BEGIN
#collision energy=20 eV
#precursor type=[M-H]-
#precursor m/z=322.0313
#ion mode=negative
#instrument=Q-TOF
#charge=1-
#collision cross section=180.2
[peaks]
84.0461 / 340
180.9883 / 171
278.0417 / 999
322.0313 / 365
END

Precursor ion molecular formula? C15H13ClNO3S-. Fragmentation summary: 278.0417 C14H13ClNOS-; 180.9883 C9H6ClS-; 84.0461 C4H6NO-. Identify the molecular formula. C15H14ClNO3S. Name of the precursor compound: 1-{[(5-chloro-3-methyl-1-benzothiophen-2-yl)methyl]carbamoyl}cyclopropane-1-carboxylic acid. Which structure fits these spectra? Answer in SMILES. Cc1c(CNC(=O)C2(C(=O)O)CC2)sc2ccc(Cl)cc12.
